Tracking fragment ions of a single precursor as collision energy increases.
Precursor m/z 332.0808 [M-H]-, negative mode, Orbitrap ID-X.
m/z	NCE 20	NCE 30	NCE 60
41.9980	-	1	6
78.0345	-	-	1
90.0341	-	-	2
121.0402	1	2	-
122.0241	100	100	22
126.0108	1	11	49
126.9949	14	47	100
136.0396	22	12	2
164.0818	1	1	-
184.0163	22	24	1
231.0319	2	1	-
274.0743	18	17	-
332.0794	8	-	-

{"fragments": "184.0163 C8H7ClNO2-", "formula": "C16H16ClN3O3", "smiles": "O=C(COc1ccccc1Cl)NCCNC(=O)c1cccnc1"}
